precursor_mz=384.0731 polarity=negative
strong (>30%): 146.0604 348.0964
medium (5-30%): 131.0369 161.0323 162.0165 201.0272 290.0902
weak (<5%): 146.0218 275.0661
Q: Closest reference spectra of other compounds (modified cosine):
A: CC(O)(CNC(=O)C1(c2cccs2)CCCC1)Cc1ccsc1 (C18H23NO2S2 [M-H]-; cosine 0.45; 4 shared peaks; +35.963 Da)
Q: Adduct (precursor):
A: [M+Cl]-
Q: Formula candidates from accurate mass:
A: C17H14F3N3O2 (-0.3 ppm), C14H18ClF6N (+1.4 ppm), C10H14F3N9S (-2.3 ppm), C12H12FN9O3 (-2.9 ppm), C13H21FN3O3PS (+3.4 ppm); 46 CHNOPSFCl formulas within 5 ppm
Q: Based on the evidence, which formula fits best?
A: C17H14F3N3O2
Q: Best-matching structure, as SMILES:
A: Cn1ccc2c(OCC(=O)Nc3ccc(C(F)(F)F)nc3)cccc21
Q: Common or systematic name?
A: EiM08-38345
Q: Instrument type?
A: Orbitrap ID-X
Q: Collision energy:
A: NCE 15/20/60 merged
